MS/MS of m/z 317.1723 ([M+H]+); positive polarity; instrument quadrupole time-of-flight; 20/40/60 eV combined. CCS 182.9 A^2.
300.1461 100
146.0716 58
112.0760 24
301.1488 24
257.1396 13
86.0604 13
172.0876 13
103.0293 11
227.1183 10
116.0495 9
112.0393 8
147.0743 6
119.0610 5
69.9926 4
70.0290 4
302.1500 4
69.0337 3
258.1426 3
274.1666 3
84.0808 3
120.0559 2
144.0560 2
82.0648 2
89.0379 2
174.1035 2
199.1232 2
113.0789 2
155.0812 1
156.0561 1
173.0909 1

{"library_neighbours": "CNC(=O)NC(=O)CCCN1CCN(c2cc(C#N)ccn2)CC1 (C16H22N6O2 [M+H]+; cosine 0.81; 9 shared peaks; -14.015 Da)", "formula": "C15H20N6O2", "fragments": "300.1461 C15H18N5O2+, 146.0716 C8H8N3+, 112.0760 C6H10NO+", "smiles": "N#Cc1ccnc(N2CCN(CCCC(=O)NC(N)=O)CC2)c1"}
